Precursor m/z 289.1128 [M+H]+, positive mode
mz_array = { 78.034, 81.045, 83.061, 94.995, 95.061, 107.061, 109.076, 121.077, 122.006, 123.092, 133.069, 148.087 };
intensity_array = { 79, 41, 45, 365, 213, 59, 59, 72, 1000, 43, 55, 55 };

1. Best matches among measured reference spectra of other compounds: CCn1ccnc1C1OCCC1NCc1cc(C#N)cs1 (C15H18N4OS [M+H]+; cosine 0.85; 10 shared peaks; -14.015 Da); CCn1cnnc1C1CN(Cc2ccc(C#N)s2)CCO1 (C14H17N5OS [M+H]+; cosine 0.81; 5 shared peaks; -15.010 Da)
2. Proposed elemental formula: C14H16N4OS
3. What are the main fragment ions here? 122.006 C6H4NS+; 95.061 C5H7N2+; 94.995 C5H3S+
4. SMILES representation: Cn1ccnc1C1OCCC1NCc1ccc(C#N)s1
5. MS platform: Bruker timsTOF Pro 2
6. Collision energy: 60 eV
7. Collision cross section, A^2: 164.9
